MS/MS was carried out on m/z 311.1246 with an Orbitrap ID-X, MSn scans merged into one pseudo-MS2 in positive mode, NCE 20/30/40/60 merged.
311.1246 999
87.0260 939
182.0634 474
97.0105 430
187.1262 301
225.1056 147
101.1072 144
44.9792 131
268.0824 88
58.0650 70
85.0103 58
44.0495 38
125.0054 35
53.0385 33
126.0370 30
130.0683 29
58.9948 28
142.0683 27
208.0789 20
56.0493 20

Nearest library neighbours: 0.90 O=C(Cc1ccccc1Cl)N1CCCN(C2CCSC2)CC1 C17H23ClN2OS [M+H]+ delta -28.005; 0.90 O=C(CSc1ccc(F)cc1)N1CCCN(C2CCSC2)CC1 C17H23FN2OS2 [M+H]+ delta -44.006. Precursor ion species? [M+H]+. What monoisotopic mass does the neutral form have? 310.1174. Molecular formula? C15H22N2OS2. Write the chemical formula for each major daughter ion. 182.0634 C9H12NOS+; 97.0105 C5H5S+; 87.0260 C4H7S+. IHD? 6. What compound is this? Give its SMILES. C(=O)(Cc1ccsc1)N1CCCN(C2CCSC2)CC1.
